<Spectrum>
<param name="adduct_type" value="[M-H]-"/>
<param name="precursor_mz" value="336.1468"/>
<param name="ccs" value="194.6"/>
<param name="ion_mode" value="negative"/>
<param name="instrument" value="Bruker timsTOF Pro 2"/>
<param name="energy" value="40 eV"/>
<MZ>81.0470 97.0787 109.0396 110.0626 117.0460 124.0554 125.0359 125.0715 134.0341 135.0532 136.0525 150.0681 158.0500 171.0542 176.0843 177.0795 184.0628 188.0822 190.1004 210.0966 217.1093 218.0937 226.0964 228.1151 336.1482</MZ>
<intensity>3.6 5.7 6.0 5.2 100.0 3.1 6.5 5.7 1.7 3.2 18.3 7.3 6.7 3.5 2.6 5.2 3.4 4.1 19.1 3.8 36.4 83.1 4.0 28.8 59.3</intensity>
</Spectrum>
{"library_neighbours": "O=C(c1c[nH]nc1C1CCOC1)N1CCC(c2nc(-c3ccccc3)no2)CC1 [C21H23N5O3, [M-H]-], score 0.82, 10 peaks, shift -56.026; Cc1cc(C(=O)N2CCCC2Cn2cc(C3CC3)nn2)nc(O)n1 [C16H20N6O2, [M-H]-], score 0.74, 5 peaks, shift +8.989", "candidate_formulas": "C18H19N5O2 (+0.6 ppm), C17H24ClN3O2 (-4.8 ppm), C13H25FN3O4P (-7.7 ppm), C14H25ClFN3O3 (-8.2 ppm); 37 CHNOPSFCl formulas within 10 ppm", "formula": "C18H19N5O2", "fragments": "228.1151 C13H14N3O-; 190.1004 C10H12N3O-; 150.0681 C7H8N3O-; 136.0525 C6H6N3O-; 117.0460 C7H5N2-", "smiles": "Cc1[nH]ncc1C(=O)N1CCC(c2nc(-c3ccccc3)no2)CC1"}
